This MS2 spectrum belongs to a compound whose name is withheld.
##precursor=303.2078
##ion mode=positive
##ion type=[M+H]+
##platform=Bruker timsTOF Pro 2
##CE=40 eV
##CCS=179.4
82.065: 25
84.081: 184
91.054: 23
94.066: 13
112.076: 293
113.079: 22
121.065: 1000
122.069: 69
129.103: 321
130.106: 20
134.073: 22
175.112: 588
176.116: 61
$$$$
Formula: C18H26N2O2
Groups: amide; methoxy; tertiary amine; benzene ring; pyrrolidine
Smiles: c1cc(C2(NC(=O)C3CCN(C)C3)CCCC2)ccc1OC
